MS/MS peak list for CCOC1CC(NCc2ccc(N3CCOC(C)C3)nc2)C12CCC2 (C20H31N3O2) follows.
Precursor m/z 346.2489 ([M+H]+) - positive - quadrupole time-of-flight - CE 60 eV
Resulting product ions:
>30%: 106.0652,120.0763,121.0764,132.0700,133.0761,134.0838,135.0910,147.0917,191.1175,192.1247,193.1332
5-30%: 78.0340,92.0495,93.0570,94.0654,108.0797,119.0607,122.0968,149.1068
